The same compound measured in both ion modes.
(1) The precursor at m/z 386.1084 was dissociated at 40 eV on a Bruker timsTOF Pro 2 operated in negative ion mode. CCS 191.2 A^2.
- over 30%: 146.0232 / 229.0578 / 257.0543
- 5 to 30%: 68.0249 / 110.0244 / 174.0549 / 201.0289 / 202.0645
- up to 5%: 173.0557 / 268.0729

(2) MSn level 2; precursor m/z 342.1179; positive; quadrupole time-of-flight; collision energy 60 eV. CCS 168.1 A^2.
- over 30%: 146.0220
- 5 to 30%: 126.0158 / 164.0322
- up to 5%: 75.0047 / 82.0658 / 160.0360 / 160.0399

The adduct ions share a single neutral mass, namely 341.1102 from 386.1084 as [M+HCOO]-; 341.1106 from 342.1179 as [M+H]+.
{"formula": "C14H14F3N5O2", "fragments": "from the [M+HCOO]- precursor, 257.0543 C11H8F3N2O2-; 174.0549 C10H8NO2-; 146.0232 C6H3F3N-; 110.0244 C5H4NO2-; 68.0249 C2H2N3-", "name": "3-[(1H-1,2,3-triazol-1-yl)methyl]-1-[5-(trifluoromethyl)pyridine-2-carbonyl]pyrrolidin-3-ol", "smiles": "O=C(c1ccc(C(F)(F)F)cn1)N1CCC(O)(Cn2ccnn2)C1"}
